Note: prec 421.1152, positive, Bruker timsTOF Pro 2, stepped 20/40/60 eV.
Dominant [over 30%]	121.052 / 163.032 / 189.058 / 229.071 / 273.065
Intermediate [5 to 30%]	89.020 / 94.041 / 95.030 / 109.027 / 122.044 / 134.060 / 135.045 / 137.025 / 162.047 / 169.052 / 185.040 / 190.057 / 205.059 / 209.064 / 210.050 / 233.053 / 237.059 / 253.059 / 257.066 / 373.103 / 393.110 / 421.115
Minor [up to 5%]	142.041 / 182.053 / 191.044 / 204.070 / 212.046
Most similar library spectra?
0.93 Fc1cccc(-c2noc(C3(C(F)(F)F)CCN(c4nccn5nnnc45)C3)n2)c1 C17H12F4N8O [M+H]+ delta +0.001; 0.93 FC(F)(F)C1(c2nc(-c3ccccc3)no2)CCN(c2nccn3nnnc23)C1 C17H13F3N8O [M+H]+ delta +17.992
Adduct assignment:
[M+H]+
exact_mass_neutral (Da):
420.1070
Identify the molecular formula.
C17H12F4N8O
Can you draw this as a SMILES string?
Fc1ccc(-c2noc(C3(C(F)(F)F)CCN(c4nccn5nnnc45)C3)n2)cc1
